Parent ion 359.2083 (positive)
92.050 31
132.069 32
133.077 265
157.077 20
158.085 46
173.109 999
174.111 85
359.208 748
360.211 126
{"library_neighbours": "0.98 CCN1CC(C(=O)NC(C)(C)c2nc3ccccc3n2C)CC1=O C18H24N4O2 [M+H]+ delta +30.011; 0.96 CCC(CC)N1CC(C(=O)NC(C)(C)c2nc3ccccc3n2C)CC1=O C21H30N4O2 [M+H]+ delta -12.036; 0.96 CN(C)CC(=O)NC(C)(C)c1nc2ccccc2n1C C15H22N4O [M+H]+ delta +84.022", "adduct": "[M+H]+", "formula": "C19H26N4O3", "precursor_ion": "C19H27N4O3+", "fragments": "173.109 C11H13N2+; 158.085 C10H10N2+; 133.077 C8H9N2+; 132.069 C8H8N2+; 92.050 C6H6N+", "smiles": "COCCN1CC(C(=O)NC(C)(C)c2nc3ccccc3n2C)CC1=O", "instrument": "Bruker timsTOF Pro 2", "collision_energy": "20/40/60 eV combined", "ccs": "180.6"}
